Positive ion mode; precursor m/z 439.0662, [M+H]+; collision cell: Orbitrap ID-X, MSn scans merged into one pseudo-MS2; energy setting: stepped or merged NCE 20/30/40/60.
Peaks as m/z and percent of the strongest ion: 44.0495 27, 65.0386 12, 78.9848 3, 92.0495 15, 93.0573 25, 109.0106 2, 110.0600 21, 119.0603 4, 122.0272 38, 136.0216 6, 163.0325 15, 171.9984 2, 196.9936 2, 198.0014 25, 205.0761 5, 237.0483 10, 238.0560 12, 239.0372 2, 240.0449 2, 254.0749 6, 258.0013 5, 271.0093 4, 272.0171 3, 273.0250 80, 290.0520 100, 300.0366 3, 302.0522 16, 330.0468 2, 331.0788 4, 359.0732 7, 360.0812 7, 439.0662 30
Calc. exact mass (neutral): 438.0587
Formula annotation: C18H19ClN4O3S2
Q: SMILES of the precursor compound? s1c(N(Cc2ccccn2)C(=O)CN(C)S(C)(=O)=O)nc2c(C)cc(Cl)cc12
